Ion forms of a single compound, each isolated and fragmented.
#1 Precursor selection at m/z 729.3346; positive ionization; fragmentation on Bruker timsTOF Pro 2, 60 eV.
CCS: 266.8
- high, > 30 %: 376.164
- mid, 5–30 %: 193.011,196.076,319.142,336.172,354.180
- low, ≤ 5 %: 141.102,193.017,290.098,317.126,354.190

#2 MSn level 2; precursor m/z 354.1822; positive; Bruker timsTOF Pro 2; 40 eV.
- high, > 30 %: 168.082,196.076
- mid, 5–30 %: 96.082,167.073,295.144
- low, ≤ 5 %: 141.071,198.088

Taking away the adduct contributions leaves 353.1727 from 729.3346 as [2M+Na]+, 353.1749 from 354.1822 as [M+H]+.
FORMULA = C20H23N3O3
FRAGMENTS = from the [2M+Na]+ precursor, 376.164 C20H23N3NaO3+; 319.142 C18H20N2NaO2+; 196.076 C13H10NO+
SMILES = Cc1ccc(-c2cncc(C(=O)N3CCCC(O)(CC(N)=O)C3)c2)cc1
